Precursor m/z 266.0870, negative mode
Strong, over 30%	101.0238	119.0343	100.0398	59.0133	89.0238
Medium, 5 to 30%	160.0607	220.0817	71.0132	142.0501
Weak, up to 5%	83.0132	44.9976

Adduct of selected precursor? [M+HCOO]-. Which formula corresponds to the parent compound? C8H15NO6. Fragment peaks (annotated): 119.0343 C4H7O4-; 101.0238 C4H5O3-; 100.0398 C4H6NO2-; 89.0238 C3H5O3-; 59.0133 C2H3O2-. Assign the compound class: Organooxygen compounds. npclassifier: Carbohydrates > Aminosugars and aminoglycosides > Aminosugars. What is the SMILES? CC(=O)NC(C=O)C(O)C(O)C(O)CO. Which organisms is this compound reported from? Phaseolus vulgaris, Homo sapiens. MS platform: Orbitrap ID-X. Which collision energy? NCE 15%.
